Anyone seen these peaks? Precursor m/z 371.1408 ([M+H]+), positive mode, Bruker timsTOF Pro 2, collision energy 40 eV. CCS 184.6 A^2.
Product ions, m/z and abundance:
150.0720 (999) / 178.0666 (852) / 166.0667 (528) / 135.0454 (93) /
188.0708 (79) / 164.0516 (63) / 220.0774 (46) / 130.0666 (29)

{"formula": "C20H19FN2O4", "smiles": "O=C(CCN1C(=O)CCc2cc(F)ccc21)NCc1cccc(C(=O)O)c1"}
